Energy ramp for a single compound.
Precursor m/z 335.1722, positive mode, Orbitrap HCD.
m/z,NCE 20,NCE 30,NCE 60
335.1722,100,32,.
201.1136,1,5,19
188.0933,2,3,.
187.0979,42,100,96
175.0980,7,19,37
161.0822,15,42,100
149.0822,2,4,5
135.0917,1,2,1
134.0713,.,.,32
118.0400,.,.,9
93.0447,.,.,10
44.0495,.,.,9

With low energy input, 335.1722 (C17H19N8+) is the prominent product ion; with high energy input, 161.0822 (C8H9N4+) is.
Which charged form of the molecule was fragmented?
[M+H]+
Assigned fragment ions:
201.1136 C11H13N4+, 187.0979 C10H11N4+, 175.0980 C9H11N4+, 161.0822 C8H9N4+, 134.0713 C7H8N3+
Neutral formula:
C17H18N8
Enter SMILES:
Cc1cc(N2CCN(c3ncnc4cc[nH]c34)CC2)n2nccc2n1
